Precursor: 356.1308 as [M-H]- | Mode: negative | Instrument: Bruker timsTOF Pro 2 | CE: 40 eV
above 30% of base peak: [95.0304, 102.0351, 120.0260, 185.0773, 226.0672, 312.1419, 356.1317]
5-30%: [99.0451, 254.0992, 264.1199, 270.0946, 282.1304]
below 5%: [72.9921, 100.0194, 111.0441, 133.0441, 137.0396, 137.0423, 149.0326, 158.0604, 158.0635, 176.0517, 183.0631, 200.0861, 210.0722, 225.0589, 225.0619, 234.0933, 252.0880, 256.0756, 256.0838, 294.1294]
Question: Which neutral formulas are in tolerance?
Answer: C20H20FNO4 (+1.2 ppm), C13H17F6N5 (-2.1 ppm), C13H25FNO7P (+7.9 ppm); 68 CHNOPSFCl formulas within 10 ppm
Question: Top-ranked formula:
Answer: C20H20FNO4
Question: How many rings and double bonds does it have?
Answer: 11
Question: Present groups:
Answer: carboxylic acid; amide; benzene ring; aryl fluoride
Question: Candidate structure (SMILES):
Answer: CC1CC(C(=O)NC(c2ccccc2)c2ccc(F)cc2)OC1C(=O)O
